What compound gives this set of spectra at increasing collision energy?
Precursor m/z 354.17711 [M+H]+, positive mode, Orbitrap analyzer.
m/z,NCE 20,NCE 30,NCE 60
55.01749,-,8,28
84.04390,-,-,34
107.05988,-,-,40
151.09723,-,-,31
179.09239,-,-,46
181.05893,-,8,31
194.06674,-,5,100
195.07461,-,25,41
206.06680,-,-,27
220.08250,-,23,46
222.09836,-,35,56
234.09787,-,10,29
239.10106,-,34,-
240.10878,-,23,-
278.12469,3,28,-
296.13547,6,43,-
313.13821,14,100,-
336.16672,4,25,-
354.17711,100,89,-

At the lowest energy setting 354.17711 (C15H24N5O5+) is the base peak; at the highest, 194.06674 (C7H8N5O2+) is.
FORMULA: C15H23N5O5
SMILES: c12c(=O)[nH]c(=O)n(C)c1nc(NCC(C)O)n2CC(O)COCC=C
